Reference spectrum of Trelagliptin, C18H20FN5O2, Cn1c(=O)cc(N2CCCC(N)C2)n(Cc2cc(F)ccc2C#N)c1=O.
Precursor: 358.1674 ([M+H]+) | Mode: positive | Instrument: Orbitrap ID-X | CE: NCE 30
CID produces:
dominant:
84.0807 [C5H10N+]; 152.0506; 207.1003 [C10H13N3O2+]; 284.1196 [C16H15FN3O+]; 341.1407 [C18H18FN4O2+]
intermediate:
134.0402 [C8H5FN+]; 151.0866; 169.0974; 194.0925 [C9H12N3O2+]; 287.0941 [C14H12FN4O2+]; 301.1460 [C16H18FN4O+]; 358.1673 [C18H21FN5O2+]
